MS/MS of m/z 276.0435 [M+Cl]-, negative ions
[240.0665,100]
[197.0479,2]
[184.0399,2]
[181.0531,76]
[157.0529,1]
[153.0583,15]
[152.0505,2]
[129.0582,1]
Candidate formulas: C6H13ClFN5O2 (-0.3 ppm), C14H11NO3 (+0.9 ppm), C12H13F2NS (+1.7 ppm); 10 CHNOPSFCl formulas within 5 ppm. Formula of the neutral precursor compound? C14H11NO3. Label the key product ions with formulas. 240.0665 C14H10NO3-; 181.0531 C12H7NO-; 153.0583 C11H7N-. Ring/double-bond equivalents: 10. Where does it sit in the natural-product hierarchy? Alkaloids; Tryptophan alkaloids; Carbazole alkaloids. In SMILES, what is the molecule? c1cccc2c1[nH]c1c(O)cc(C(=O)OC)cc12. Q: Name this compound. Clausine E. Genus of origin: Clausena. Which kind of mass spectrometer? Orbitrap ID-X, MSn scans merged into one pseudo-MS2. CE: merged NCE 15/20/40/60.
